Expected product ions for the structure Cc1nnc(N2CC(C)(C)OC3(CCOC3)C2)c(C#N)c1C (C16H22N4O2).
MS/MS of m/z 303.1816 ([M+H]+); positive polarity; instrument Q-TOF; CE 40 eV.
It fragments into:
ions = [(83.0493,75,"C5H7O+"),(149.0832,32,"C7H9N4+"),(161.0831,70,"C8H9N4+"),(173.0836,35,"C9H9N4+"),(186.0991,17),(187.0991,24,"C10H11N4+"),(199.1002,17,"C11H11N4+"),(201.1143,30,"C11H13N4+"),(203.1300,100,"C11H15N4+"),(215.1299,31,"C12H15N4+"),(263.1511,17,"C13H19N4O2+"),(303.1815,33,"C16H23N4O2+")]
Collision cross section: 169.4
